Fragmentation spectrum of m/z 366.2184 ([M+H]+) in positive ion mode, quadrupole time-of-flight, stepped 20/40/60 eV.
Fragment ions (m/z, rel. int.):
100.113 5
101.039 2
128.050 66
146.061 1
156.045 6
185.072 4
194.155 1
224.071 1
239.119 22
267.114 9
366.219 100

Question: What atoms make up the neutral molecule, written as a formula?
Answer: C22H27N3O2
Question: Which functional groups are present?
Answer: amide; benzene ring; pyridine; piperidine
Question: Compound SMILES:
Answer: O=C(c1nccc2ccccc12)N1CCC(C(=O)N2CCCCCC2)CC1
Question: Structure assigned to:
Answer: 1-[4-(azepane-1-carbonyl)piperidine-1-carbonyl]isoquinoline
